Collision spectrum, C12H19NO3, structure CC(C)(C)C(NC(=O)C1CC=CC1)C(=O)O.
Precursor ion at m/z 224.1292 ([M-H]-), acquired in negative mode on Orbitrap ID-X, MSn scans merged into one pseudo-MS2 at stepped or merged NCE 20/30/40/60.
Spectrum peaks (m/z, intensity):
65.039:8[C5H5-] 130.087:36[C6H12NO2-] 178.123:3[C11H16NO-] 180.139:11[C11H18NO-] 224.128:100[C12H18NO3-]
